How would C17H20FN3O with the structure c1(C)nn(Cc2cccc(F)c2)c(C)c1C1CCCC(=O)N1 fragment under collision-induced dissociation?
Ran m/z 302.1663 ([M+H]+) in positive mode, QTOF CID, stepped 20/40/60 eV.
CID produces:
109.0456,"100" = C7H6F+ | 302.1668,"58" = C17H21FN3O+ | 83.0294,"14" | 243.1294,"11" = C15H16FN2+ | 205.1136,"3" = C12H14FN2+ | 135.0928,"2" | 149.1083,"2" | 147.0611,"2"
CCS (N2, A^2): 176.7
